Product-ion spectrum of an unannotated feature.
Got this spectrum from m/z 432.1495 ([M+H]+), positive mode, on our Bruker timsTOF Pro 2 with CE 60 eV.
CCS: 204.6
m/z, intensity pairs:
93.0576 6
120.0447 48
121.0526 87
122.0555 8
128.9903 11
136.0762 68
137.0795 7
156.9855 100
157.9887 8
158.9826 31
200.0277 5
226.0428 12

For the [M+H]+ case the neutral comes to 432.1495 - 1.0073 = 431.1422 Da.
189 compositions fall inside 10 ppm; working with C22H23ClFN3O3 (+2.4 ppm; RDBE 12).
Interpretation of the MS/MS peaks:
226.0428 C11H10ClFNO+, loss of C11H14N2O2
200.0277 C9H8ClFNO+, loss of C13H16N2O2
156.9855 C7H3ClFO+, loss of C15H21N3O2
136.0762 C8H10NO+, loss of C14H14ClFN2O2
128.9903 C6H3ClF+, loss of C16H21N3O3
120.0447 C7H6NO+, loss of C15H18ClFN2O2
93.0576 C6H7N+, loss of C16H17ClFN2O3
Product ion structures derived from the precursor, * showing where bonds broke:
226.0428 *CCN(CC*)C(=O)c1c(F)cccc1Cl
156.9855 *C(=O)c1c(F)cccc1Cl
136.0762 *CN(*)c1ccccc1OC
128.9903 *c1c(F)cccc1Cl
Final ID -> c1cccc(N2CCC(N3CCN(C(=O)c4c(F)cccc4Cl)CC3)C2=O)c1OC | C22H23ClFN3O3
